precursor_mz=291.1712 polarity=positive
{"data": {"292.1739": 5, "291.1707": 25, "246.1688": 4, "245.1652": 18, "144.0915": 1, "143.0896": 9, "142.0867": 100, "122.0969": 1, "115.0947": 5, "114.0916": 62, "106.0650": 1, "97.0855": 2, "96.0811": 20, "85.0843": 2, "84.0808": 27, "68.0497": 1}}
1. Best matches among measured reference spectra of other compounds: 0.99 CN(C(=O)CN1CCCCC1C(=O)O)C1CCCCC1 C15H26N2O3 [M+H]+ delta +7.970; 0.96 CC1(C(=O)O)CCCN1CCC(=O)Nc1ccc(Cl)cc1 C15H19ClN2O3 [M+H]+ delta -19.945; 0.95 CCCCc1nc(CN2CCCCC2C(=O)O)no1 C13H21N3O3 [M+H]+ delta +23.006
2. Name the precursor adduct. [M+H]+
3. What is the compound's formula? C16H22N2O3
4. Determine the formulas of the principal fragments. 142.0867 C7H12NO2+; 114.0916 C6H12NO+; 84.0808 C5H10N+
5. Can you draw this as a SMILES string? CCN(C(=O)CN1CCCCC1C(=O)O)c1ccccc1
6. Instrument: Bruker timsTOF Pro 2
7. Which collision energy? stepped 20/40/60 eV
8. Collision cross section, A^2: 168.4
